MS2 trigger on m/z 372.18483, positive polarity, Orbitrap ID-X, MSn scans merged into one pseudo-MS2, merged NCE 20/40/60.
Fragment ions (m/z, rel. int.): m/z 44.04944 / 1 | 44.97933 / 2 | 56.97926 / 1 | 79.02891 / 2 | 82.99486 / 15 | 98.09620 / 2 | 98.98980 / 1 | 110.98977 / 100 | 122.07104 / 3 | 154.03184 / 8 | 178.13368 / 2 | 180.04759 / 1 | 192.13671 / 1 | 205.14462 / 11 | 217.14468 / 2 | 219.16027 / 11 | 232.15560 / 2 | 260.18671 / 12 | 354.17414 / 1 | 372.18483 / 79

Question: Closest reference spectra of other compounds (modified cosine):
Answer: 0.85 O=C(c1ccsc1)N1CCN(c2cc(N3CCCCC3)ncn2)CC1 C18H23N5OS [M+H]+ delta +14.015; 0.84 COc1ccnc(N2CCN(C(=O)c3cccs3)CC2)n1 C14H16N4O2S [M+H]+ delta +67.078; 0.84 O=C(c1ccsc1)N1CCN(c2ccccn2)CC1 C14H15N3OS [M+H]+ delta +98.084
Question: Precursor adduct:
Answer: [M+H]+
Question: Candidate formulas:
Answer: C19H25N5OS (-1.2 ppm), C14H25F4N5S (+2.4 ppm), C16H32ClFNO3P (-4.5 ppm); 26 CHNOPSFCl formulas within 5 ppm
Question: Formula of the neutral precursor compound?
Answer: C19H25N5OS
Question: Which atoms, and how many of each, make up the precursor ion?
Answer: C19H26N5OS+
Question: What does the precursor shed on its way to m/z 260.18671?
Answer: C5H4OS
Question: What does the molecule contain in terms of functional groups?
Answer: amide, piperidine, piperazine, thiophene
Question: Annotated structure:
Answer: CC1CCN(c2ccc(N3CCN(C(=O)c4cccs4)CC3)nn2)CC1
